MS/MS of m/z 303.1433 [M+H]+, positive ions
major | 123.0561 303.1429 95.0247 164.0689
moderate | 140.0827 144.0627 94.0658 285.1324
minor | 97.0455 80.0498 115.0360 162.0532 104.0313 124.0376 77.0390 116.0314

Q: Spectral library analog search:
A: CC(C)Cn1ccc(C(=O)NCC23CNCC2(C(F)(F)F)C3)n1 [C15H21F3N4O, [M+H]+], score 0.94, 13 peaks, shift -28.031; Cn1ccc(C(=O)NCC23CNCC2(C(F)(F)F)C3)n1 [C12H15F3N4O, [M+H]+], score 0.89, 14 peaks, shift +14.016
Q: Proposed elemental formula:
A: C13H17F3N4O
Q: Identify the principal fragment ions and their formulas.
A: 164.0689 C7H9F3N+; 123.0561 C6H7N2O+; 95.0247 C4H3N2O+
Q: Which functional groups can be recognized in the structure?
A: amide, secondary amine, piperidine, pyrrolidine, pyrazole, trifluoromethyl
Q: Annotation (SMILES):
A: CCn1ccc(C(=O)NCC23CNCC2(C(F)(F)F)C3)n1
Q: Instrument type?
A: Bruker timsTOF Pro 2
Q: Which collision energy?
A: stepped 20/40/60 eV
Q: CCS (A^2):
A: 164.5
